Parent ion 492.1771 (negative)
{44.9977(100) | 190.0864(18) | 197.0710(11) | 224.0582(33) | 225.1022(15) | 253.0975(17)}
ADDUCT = [M+HCOO]-
NEUTRAL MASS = 447.1794
CANDIDATE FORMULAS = C25H25N3O5 (-1.2 ppm), C14H27F2N5O9 (+2.7 ppm), C19H30ClN3O7 (+3.7 ppm); 89 CHNOPSFCl formulas within 5 ppm
FORMULA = C25H25N3O5
SMILES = c1(NC(=O)NCc2ccc(OC)c(OC)c2)ccc2c(c1)C(=O)N(CC)c1ccccc1O2
INSTRUMENT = Orbitrap ID-X
COLLISION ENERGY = NCE 60
